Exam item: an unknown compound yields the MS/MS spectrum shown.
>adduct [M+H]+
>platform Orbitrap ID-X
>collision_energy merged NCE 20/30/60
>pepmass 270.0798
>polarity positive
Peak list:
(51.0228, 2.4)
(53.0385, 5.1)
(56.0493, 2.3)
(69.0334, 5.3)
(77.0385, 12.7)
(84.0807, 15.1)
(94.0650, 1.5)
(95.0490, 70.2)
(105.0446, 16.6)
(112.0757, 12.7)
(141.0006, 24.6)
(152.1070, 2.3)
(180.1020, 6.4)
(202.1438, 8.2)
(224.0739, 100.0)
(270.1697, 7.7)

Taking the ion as [M+H]+, the neutral mass is 270.0798 - 1.0073 = 269.0725 Da.
A 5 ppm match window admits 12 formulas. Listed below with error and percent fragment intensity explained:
C10H9F2N5O2 +0.3 ppm, 85%
C12H15NO4S +1.3 ppm, 91%
C11H13FN3O2P -1.6 ppm, 53%
C12H13ClFN3O -2.2 ppm, 51%
C7H10F3N5O3 -3.9 ppm, 45%
m/z 141.0006 fits C12H15NO4S (as C6H5O2S+) and rules out C10H9F2N5O2.
Since C12H15NO4S explains more fragment intensity than any rival, it was chosen (+1.3 ppm, RDBE 6).
Candidate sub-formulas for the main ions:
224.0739 C11H14NO2S+, loss of formic acid (or H2O + CO) (CH2O2)
141.0006 C6H5O2S+, loss of C6H11NO2
112.0757 C6H10NO+, loss of C6H6O3S
95.0490 C6H7O+, loss of C6H9NO3S
84.0807 C5H10N+, loss of C7H6O4S; tetrahydropyridinium (piperidine type)
77.0385 C6H5+, loss of C6H11NO4S; phenyl
69.0334 C4H5O+, loss of C8H11NO3S
Solution: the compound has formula C12H15NO4S and SMILES O=C(O)C1CCCCN1S(=O)(=O)c1ccccc1.
